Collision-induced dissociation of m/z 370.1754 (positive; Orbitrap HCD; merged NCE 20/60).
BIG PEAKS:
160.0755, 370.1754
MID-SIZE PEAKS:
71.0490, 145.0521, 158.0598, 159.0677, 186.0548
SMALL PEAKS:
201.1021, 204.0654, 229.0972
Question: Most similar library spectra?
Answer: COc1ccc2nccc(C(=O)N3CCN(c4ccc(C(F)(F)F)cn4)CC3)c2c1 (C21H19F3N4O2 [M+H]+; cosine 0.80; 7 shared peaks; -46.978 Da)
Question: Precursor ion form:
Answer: [M+H]+
Question: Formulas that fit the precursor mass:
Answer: C12H27N5O6S (-0.2 ppm), C20H23N3O4 (-2.0 ppm), C20H29ClFNS (-3.3 ppm); 32 CHNOPSFCl formulas within 5 ppm
Question: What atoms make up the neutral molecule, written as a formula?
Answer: C20H23N3O4
Question: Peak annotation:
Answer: 186.0548 C11H8NO2+, 160.0755 C10H10NO+, 159.0677 C10H9NO+, 158.0598 C10H8NO+, 71.0490 C4H7O+
Question: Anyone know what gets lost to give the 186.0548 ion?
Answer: C9H16N2O2
Question: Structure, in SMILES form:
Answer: COc1ccc2nccc(C(=O)N3CCN(C(=O)C4CCCO4)CC3)c2c1
